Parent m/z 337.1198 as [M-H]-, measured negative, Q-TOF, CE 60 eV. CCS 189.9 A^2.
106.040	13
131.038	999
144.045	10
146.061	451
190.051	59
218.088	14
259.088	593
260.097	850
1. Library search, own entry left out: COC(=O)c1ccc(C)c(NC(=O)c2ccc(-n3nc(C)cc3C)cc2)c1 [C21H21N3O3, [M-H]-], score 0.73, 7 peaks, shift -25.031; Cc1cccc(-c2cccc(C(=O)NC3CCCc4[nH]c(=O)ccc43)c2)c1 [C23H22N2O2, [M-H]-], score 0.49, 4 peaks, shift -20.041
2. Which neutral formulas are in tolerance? C19H18N2O4 (+1.2 ppm), C9H16F2N8O4 (+2.4 ppm), C10H23N6O3PS (-5.7 ppm), C19H19ClN4 (-8.1 ppm), C12H23N2O7P (+8.2 ppm); 70 CHNOPSFCl formulas within 10 ppm
3. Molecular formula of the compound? C19H18N2O4
4. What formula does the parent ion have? C19H17N2O4-
5. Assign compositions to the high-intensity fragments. 259.088 C17H11N2O-, 190.051 C10H8NO3-, 146.061 C9H8NO-, 131.038 C8H5NO-
6. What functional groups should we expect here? ester, amide, lactam, methoxy, benzene ring
7. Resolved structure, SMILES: c1cc(C)c(NC(=O)c2ccc3c(c2)CCC(=O)N3)cc1C(=O)OC
8. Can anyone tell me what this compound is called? methyl 4-methyl-3-(2-oxo-1,2,3,4-tetrahydroquinoline-6-amido)benzoate
